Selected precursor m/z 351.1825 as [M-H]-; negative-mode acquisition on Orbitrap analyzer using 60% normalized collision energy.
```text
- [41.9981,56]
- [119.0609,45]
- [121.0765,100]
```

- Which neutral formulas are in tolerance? C12H25F5N4O2 (0.0 ppm), C20H24N4O2 (-0.4 ppm), C17H25FN4O3 (-3.7 ppm); 19 CHNOPSFCl formulas within 5 ppm
- Determine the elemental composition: C20H24N4O2
- What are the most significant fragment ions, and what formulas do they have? 121.0765 C7H9N2-, 119.0609 C7H7N2-, 41.9981 CNO-
- What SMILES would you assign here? O=C(NC1CCCN(C(=O)c2ccccc2)C1)c1n[nH]c2c1CCCC2
